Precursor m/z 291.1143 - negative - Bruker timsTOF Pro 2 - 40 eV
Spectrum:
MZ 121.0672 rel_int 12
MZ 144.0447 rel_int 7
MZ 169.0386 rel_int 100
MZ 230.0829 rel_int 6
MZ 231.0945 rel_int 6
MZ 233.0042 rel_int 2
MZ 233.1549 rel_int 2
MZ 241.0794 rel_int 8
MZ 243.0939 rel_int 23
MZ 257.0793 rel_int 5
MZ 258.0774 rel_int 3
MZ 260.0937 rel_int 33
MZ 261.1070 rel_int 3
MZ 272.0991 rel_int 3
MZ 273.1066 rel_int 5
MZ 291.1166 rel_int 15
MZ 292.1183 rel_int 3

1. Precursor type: [M-H]-
2. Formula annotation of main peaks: 243.0939 C17H11N2-; 241.0794 C17H9N2-; 231.0945 C16H11N2-; 144.0447 C9H6NO-; 121.0672 C8H9O-
3. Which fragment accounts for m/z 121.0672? C8H9O-
4. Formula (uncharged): C18H16N2O2
5. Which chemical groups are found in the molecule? amide; methoxy; benzene ring; pyridine
6. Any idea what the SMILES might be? COCc1cccc(C(=O)Nc2cccc3ncccc23)c1
